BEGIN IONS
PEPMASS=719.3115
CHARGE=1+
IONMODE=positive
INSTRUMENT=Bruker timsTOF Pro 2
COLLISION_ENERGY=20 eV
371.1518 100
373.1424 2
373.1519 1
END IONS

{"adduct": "[2M+Na]+", "formula": "C17H24N4O2S"}
